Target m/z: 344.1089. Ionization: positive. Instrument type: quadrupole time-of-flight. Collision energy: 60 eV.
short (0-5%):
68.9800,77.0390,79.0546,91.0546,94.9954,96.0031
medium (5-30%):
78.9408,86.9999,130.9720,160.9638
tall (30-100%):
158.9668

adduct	[M+H]+
formula	C16H22ClNO3S
groups	amide; thiophene; aryl chloride
smiles	CCOC1CC(NC(=O)c2scc(C)c2Cl)C12CCOCC2
